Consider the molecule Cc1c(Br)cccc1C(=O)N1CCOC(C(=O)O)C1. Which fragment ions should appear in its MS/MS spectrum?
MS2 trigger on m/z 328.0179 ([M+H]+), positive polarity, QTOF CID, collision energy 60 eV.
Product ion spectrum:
- 89.0409 : 7
- 90.0472 : 57 C7H6+
- 168.9655 : 100 C7H6Br+
- 196.9625 : 8
